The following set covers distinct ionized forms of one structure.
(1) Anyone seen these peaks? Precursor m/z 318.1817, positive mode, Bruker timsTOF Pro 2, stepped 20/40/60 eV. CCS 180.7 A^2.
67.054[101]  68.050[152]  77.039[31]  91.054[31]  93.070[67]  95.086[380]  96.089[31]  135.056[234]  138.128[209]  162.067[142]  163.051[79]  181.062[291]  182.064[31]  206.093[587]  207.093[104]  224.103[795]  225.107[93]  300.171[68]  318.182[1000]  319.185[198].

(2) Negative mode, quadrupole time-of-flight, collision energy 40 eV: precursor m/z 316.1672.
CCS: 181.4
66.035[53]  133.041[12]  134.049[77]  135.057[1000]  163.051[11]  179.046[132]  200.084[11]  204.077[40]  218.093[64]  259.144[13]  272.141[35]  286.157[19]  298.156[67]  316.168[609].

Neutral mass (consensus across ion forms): 317.1744 from 318.1817 as [M+H]+; 317.1745 from 316.1672 as [M-H]-
Molecular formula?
C17H23N3O3
What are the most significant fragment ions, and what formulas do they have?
from the [M+H]+ precursor, 224.103 C10H14N3O3+; 206.093 C10H12N3O2+; 138.128 C9H16N+; 135.056 C7H7N2O+; 95.086 C7H11+
2D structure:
O=C(c1cc(=O)[nH]c(C2CC2)n1)N1CCOC2(CCCCC2)C1
